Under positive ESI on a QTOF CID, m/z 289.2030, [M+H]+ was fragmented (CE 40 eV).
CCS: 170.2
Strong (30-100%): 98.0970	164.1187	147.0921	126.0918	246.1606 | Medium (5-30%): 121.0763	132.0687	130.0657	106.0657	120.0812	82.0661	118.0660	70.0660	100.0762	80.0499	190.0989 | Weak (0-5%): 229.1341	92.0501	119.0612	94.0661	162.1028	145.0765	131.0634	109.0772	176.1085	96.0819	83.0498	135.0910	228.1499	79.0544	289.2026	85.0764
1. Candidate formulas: C13H25FN4O2 (-1.5 ppm), C16H24N4O (+2.5 ppm), C14H29N2O2P (-3.3 ppm), C15H28O5 (+7.1 ppm), C13H28N4OS (-9.2 ppm); 9 CHNOPSFCl formulas within 10 ppm
2. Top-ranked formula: C16H24N4O
3. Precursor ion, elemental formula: C16H25N4O+
4. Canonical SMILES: C1(C)NCCCC1C(=O)N1CCNCC1c1cccnc1
